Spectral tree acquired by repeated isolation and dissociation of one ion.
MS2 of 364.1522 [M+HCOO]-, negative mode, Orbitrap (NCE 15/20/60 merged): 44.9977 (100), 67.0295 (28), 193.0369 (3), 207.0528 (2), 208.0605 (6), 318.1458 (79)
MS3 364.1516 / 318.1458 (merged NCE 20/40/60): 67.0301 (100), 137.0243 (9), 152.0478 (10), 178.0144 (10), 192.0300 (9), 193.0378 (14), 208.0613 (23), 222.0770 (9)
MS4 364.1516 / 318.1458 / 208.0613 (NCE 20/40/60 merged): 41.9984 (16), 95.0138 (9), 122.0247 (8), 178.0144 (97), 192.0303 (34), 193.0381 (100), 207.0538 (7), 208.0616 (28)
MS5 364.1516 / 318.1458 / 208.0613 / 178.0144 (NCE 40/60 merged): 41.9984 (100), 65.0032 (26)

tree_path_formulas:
C17H22N3O6-, minus CH2O2 gives C16H20N3O4-, minus C6H10N2 gives C10H10NO4-, minus C2H6 gives C8H4NO4-
- Deduce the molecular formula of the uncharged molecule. C16H21N3O4
- Propose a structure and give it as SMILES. COc1cc(C(=O)NCCCn2ccnc2)cc(OC)c1OC
